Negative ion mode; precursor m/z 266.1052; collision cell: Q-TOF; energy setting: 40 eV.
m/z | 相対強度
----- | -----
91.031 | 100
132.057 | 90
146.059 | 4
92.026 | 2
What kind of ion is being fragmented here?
[M-H]-
Neutral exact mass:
267.1120
Which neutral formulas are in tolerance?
C14H13N5O (+1.7 ppm), C12H18N3O2P (-4.4 ppm), C9H13F4N5 (+6.6 ppm), C10H19ClFN3O2 (-9.4 ppm); 16 CHNOPSFCl formulas within 10 ppm
From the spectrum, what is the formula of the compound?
C14H13N5O
Major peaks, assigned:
132.057 C7H6N3-; 91.031 C5H3N2-
Identify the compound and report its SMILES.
C(=O)(Nc1cc(C)ccn1)c1ccc2nnc(C)n2c1
